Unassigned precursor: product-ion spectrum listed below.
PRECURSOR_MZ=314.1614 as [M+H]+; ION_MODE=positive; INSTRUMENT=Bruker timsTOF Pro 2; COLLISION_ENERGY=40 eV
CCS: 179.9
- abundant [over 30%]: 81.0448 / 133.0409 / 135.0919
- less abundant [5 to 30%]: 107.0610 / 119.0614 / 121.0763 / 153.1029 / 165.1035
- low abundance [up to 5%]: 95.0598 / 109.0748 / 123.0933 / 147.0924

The [M+H]+ assignment implies a neutral mass of 314.1614 - 1.0073 = 313.1541 Da.
Elemental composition C16H19N5O2 (+0.8 ppm, RDBE 10), picked from 26 formulas within 10 ppm.
MS2 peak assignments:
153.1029 C8H13N2O+, loss of C8H7N3O
135.0919 C8H11N2+, loss of C8H9N3O2
133.0409 C7H5N2O+, loss of C9H15N3O
107.0610 C6H7N2+, loss of C10H13N3O2
81.0448 C4H5N2+, loss of C12H15N3O2
Parts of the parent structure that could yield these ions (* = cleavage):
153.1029 *C1CCCOC1c1ccn[nH]1
133.0409 *C(=O)c1ccc(C#N)n1C
107.0610 *c1ccc(C#N)n1C
81.0448 *C(*)c1ccn[nH]1
Spectrum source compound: Cn1c(C#N)ccc1C(=O)NCC1CCCOC1c1ccn[nH]1, C16H19N5O2.
